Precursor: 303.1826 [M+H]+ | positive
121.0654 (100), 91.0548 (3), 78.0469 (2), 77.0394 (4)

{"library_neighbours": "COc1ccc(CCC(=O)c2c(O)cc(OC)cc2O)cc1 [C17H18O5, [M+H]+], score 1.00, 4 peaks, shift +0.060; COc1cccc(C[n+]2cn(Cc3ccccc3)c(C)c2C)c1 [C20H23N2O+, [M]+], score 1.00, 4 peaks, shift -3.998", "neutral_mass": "302.1743", "formula": "C16H22N4O2", "precursor_ion": "C16H23N4O2+", "diagnostic_ions": "121.0654 = methoxybenzyl; 91.0548 = benzyl/tropylium; 77.0394 = phenyl", "groups": "methoxy; tertiary amine; benzene ring", "smiles": "COc1ccc(CN2CCCN(c3nnc(C)o3)CC2)cc1", "instrument": "Bruker timsTOF Pro 2", "collision_energy": "40 eV"}
